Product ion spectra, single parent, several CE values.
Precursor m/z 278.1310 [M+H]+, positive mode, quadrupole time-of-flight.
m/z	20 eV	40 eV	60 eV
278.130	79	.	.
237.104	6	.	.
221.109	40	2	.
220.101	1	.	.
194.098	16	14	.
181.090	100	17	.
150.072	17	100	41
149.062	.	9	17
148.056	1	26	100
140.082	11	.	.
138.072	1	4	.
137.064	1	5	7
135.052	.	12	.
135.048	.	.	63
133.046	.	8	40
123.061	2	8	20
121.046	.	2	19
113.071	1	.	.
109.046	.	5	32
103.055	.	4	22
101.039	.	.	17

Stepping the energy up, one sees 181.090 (C10H12FNO+) lose its lead to 148.056 (C9H7FN+).
Identify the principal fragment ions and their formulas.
194.098 C11H13FNO+, 181.090 C10H12FNO+, 150.072 C9H9FN+, 148.056 C9H7FN+, 140.082 C6H10N3O+, 135.048 C8H6FN+, 133.046 C9H6F+, 123.061 C8H8F+
What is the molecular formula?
C14H16FN3O2
2D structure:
Cc1nonc1CN1CCOC(c2ccc(F)cc2)C1
Name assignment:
2-(4-fluorophenyl)-4-[(4-methyl-1,2,5-oxadiazol-3-yl)methyl]morpholine
